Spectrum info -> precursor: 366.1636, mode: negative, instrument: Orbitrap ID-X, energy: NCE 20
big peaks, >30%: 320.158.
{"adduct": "[M+HCOO]-", "formula": "C17H21F2N3O", "fragments": "320.158 C17H20F2N3O-", "groups": "amide, benzene ring, pyrazole", "smiles": "CCC(C)c1ccc(NC(=O)Cn2nc(C(F)F)cc2C)cc1", "name": "N-(4-sec-butylphenyl)-2-[3-(difluoromethyl)-5-methyl-1H-pyrazol-1-yl]acetamide"}
